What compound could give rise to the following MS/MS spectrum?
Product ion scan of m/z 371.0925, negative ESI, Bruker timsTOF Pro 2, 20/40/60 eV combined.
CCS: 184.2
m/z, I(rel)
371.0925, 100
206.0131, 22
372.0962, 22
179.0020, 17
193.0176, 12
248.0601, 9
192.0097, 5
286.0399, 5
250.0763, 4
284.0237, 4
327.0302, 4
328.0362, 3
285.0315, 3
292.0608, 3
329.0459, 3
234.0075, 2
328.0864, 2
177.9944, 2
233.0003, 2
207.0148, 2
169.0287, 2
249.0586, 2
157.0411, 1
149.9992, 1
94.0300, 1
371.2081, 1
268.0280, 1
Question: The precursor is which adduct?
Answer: [M-H]-
Question: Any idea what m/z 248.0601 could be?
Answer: C12H11ClN3O-
Question: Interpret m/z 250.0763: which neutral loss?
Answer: C6H3NO2
Question: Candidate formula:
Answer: C18H17ClN4O3
Question: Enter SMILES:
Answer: CCCN(Cc1nc2cc(Cl)ccc2c(=O)[nH]1)C(=O)c1cc[nH]c(=O)c1
